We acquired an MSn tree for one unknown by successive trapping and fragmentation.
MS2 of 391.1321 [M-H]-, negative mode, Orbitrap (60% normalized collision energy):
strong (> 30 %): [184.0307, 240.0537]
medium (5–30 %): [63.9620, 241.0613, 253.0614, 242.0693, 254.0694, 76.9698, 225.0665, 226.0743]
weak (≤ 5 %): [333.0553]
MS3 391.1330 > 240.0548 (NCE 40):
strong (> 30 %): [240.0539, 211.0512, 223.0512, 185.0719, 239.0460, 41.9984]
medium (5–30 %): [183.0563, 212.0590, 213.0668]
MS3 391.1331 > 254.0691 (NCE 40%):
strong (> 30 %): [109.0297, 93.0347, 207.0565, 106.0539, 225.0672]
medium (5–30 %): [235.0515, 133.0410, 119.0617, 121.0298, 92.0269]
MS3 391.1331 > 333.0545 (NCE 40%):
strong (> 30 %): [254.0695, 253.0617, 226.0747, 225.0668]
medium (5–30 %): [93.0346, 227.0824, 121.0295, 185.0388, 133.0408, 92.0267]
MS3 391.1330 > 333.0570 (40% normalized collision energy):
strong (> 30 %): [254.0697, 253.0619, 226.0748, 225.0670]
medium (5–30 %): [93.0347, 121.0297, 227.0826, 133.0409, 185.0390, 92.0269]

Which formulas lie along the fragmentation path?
C19H23N2O5S- -(C4H10)-> C15H13N2O5S-
C19H23N2O5S- -(C4H10)-> C15H13N2O5S-
Formula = C19H24N2O5S
Smiles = CCCOc1ccc(C(=O)Nc2cccc(NS(C)(=O)=O)c2)cc1OCC
